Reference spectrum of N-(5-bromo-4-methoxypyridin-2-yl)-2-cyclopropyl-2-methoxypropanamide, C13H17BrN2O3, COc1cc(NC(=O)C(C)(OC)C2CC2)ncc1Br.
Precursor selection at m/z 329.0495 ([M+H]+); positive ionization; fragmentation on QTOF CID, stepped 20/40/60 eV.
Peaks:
mass/charge	Relative intensity
92.0136	29
119.9449	33
155.9450	47
170.9321	56
185.9557	234
228.9617	1000
297.0240	88
CCS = 169.5
